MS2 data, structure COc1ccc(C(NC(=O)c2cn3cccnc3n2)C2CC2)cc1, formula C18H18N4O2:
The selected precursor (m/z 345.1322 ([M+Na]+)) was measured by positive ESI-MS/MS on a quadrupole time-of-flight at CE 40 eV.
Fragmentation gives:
ABUNDANT [>30%]: 91.056, 146.072, 161.096. LESS ABUNDANT [5-30%]: 65.040, 87.054, 91.053, 105.070, 107.050, 116.061, 119.052, 121.062, 121.065, 122.069, 129.069, 130.077, 132.088, 133.064, 134.073, 185.046.
